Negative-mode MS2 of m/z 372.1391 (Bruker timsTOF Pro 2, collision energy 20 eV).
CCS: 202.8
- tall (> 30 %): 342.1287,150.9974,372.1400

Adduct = [M-H]-
Neutral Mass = 373.1460
Formula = C19H23N3O3S
Fragments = 342.1287 C18H20N3O2S-, 150.9974 C6H3N2OS-
Neutral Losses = CH2O (formaldehyde) to 342.1287
Smiles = CCc1ccc(C2CN(C(=O)Nc3nc4c(s3)COCC4)CCO2)cc1
